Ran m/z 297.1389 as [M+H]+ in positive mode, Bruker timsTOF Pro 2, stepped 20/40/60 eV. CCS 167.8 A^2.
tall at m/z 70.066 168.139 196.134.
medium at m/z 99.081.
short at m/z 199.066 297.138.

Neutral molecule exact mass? 296.1307
Precursor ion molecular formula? C13H21N4O2S+
What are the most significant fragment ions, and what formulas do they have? 199.066 C7H11N4OS+; 196.134 C11H18NO2+; 168.139 C10H18NO+; 99.081 C6H11O+; 70.066 C4H8N+
What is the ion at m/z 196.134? C11H18NO2+
Which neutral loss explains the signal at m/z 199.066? C6H10O
Substructure-indicative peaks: 70.066 = pyrrolinium (proline/pyrrolidine immonium)
Proposed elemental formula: C13H20N4O2S
Rings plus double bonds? 6
Moieties: amide, pyrrolidine
SMILES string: CC(C)(C)CC(=O)N1CCCC1C(=O)Nc1nncs1
